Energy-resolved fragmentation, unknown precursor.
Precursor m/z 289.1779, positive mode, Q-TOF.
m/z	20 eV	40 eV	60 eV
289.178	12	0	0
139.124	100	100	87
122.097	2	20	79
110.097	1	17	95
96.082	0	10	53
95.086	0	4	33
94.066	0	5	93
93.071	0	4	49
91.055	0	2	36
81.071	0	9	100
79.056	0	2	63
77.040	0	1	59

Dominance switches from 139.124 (C8H15N2+) to 81.071 (C6H9+) across the collision energy range.
Note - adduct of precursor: [M+H]+. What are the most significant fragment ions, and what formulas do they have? 139.124 C8H15N2+, 122.097 C8H12N+, 110.097 C7H12N+, 96.082 C6H10N+, 95.086 C7H11+, 94.066 C6H8N+, 93.071 C7H9+, 91.055 C7H7+. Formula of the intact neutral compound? C14H20N6O. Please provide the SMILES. Cn1ccn2c(CN3CC(N)C4(CCC4)C3)nnc2c1=O.
